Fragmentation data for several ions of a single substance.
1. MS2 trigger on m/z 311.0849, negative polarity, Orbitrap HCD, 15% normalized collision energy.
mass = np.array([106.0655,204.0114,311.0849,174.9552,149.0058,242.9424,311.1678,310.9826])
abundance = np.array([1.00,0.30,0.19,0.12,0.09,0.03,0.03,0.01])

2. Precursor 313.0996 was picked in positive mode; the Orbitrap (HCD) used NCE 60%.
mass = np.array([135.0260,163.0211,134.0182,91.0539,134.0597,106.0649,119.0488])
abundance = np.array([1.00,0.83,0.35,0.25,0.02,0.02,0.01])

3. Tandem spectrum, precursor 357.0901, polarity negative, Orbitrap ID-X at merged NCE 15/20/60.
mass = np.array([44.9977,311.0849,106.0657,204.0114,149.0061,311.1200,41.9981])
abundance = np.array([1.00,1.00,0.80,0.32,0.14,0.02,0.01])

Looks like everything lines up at 312.0922 from 311.0849 as [M-H]-, 312.0923 from 313.0996 as [M+H]+, 312.0919 from 357.0901 as [M+HCOO]- neutral.
Deduce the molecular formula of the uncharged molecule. C17H16N2O2S. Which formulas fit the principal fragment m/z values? from the [M+HCOO]- precursor, 311.0849 C17H15N2O2S-; 204.0114 C10H6NO2S-; 149.0061 C8H5OS-; 106.0657 C7H8N-. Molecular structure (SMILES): c1(NC(=O)NCc2cc(-c3ccoc3)cs2)ccccc1C.
